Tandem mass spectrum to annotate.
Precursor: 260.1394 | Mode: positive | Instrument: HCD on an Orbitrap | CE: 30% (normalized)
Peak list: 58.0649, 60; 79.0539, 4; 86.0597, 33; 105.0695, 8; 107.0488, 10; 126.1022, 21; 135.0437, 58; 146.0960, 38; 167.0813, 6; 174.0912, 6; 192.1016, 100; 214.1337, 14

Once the [M+H]+ adduct is accounted for, M = 260.1394 - 1.0073 = 259.1321 Da.
Neutral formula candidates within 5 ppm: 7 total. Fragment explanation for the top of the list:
C14H17N3O2 +0.2 ppm, 100%
C7H17N9S -2.5 ppm, 53%
C9H18ClN7 +3.5 ppm, 71%
C11H18FN3O3 -4.2 ppm, 44%
m/z 146.0960 -> C10H12N+ (from C14H17N3O2); no match within C9H18ClN7.
Since C14H17N3O2 explains more fragment intensity than any rival, it was chosen (+0.2 ppm, RDBE 8).
MS2 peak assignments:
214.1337 C13H16N3+, loss of formic acid (or H2O + CO) (CH2O2)
192.1016 C11H14NO2+, loss of C3H4N2
146.0960 C10H12N+, loss of C4H6N2O2
135.0437 C8H7O2+, loss of C6H11N3
126.1022 C6H12N3+, loss of C8H6O2
86.0597 C4H8NO+, loss of C10H10N2O
58.0649 C3H8N+, loss of C11H10N2O2
Fragment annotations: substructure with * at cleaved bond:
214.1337 *C(c1ccccc1)N(C)CCn1cccn1
192.1016 *CCN(C)C(C(=O)O)c1ccccc1
146.0960 *CCN(C)C(*)c1ccccc1
135.0437 *C(C(=O)O)c1ccccc1
With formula C14H17N3O2, the structure that explains the spectrum is CN(CCn1cccn1)C(C(=O)O)c1ccccc1.
